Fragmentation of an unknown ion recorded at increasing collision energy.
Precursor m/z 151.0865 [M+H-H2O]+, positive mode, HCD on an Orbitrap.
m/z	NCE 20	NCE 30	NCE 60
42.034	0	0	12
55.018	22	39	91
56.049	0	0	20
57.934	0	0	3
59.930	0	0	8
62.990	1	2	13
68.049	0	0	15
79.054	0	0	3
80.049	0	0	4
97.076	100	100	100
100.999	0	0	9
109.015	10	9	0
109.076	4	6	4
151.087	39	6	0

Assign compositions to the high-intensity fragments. 97.076 C5H9N2+, 55.018 C3H3O+. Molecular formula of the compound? C8H12N2O2. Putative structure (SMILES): Cc1cc(C)n(CCC(=O)O)n1.
